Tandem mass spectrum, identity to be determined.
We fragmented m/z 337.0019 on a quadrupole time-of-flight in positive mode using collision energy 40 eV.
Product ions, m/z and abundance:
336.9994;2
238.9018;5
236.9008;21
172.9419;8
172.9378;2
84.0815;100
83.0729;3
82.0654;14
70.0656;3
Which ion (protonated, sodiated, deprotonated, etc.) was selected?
[M+H]+
Neutral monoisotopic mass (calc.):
335.9943
Identify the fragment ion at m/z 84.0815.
C5H10N+
Best-fit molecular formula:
C11H14BrFN2O2S
Substructures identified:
secondary amine; sulfonamide; benzene ring; pyrrolidine; aryl fluoride; aryl bromide
Elucidated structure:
c1(Br)cc(F)ccc1S(=O)(=O)NCC1CCCN1
